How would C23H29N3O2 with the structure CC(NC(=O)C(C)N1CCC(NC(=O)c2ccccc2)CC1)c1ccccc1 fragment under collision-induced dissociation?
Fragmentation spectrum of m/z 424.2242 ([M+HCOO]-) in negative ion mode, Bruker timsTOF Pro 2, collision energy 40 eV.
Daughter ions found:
(120.0455,303) (191.1202,27) (203.1182,25) (217.1335,26) (229.1328,56) (257.1659,119) (378.2172,1000).
